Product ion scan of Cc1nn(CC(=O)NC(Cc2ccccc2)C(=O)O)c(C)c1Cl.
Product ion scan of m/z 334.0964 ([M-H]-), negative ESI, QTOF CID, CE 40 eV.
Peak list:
[72.009 <40>, 91.056 <40>, 103.055 <279>, 129.022 <999>, 143.038 <77>, 147.045 <735>, 164.072 <801>]
CCS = 178.3
